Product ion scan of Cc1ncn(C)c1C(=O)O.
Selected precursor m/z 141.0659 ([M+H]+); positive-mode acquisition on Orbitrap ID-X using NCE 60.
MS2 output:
strong (>30%): 42.0337 54.0336 56.0493 82.0285
medium (5-30%): 70.0648 95.0601 97.0758 141.0657
